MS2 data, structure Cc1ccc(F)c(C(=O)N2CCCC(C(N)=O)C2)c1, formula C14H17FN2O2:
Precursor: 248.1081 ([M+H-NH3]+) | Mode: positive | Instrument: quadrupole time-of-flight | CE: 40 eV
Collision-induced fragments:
> 30 %: 137.040 [C8H6FO+] 109.045 [C7H6F+]. 5–30 %: 83.029. ≤ 5 %: 89.039 [C7H5+].
Ion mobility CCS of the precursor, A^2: 149.6
